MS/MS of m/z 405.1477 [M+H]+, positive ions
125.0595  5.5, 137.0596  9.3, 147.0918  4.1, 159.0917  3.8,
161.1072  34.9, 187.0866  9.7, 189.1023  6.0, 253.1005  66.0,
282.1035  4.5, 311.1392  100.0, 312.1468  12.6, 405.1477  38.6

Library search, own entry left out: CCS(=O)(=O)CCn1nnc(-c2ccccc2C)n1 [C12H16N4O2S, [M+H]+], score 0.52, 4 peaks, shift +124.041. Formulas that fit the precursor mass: C20H24N2O5S (-0.4 ppm), C17H28ClF3O3S (+1.1 ppm), C23H29ClS2 (+1.2 ppm), C19H27F2O3PS (+4.4 ppm), C18H29O6PS (-4.5 ppm); 82 CHNOPSFCl formulas within 5 ppm. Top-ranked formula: C20H24N2O5S. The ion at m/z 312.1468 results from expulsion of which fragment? C2H5O2S. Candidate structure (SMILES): CCS(=O)(=O)N1CCCc2cc(NC(=O)COc3ccccc3OC)ccc21. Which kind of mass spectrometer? Orbitrap ID-X. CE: 20% (normalized).
